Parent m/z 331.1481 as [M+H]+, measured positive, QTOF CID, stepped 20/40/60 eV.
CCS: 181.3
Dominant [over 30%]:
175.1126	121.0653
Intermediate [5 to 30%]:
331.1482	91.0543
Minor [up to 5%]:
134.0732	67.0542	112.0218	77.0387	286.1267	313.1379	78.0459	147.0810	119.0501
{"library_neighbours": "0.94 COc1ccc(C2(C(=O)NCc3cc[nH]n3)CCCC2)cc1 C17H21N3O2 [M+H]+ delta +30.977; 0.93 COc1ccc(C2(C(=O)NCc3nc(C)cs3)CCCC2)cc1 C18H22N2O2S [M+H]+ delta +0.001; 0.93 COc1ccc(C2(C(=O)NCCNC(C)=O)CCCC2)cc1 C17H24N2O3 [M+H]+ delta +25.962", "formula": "C18H22N2O2S", "fragments": "175.1126 C12H15O+, 134.0732 C9H10O+, 121.0653 C8H9O+, 91.0543 C7H7+", "diagnostic_ions": "77.0387 = phenyl", "groups": "amide, methoxy, benzene ring, thiazole", "smiles": "COc1ccc(C2(C(=O)NCc3csc(C)n3)CCCC2)cc1"}
